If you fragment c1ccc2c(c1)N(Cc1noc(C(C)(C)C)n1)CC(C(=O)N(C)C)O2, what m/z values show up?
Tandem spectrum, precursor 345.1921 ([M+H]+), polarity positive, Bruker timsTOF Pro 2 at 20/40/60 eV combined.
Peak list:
big peaks (above 30% of base peak) | 219.114 [C12H15N2O2+]
mid-size peaks (5-30%) | 174.056 [C10H8NO2+] / 148.076 [C9H10NO+] / 120.045 [C7H6NO+] / 244.109 [C13H14N3O2+] / 146.060 [C9H8NO+] / 100.076 [C5H10NO+] / 199.051 [C11H7N2O2+]
small peaks (below 5%) | 345.192 [C18H25N4O3+] / 72.044 [C3H6NO+] / 147.057 [C8H7N2O+] / 91.054 [C7H7+]
